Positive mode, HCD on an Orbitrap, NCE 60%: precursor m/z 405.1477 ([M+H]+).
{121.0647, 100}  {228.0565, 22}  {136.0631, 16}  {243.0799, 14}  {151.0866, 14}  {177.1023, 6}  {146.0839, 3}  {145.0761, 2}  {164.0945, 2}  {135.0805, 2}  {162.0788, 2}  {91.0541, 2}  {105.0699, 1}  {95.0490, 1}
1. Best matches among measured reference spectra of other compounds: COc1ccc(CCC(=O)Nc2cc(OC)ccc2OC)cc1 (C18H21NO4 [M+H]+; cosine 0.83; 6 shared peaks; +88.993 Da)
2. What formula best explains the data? C20H24N2O5S
3. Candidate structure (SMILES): COc1ccc(CCC(=O)Nc2cc(N3CCCS3(=O)=O)ccc2OC)cc1
